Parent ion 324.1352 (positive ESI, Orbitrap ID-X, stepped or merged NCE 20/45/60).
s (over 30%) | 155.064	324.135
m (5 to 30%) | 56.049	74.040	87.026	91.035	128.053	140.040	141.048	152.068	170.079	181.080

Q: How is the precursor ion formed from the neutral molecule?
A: [M+H]+
Q: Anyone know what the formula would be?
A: C13H20F3N3OS
Q: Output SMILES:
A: CCc1cnc(N2CCN(CC(C)(O)C(F)(F)F)CC2)s1
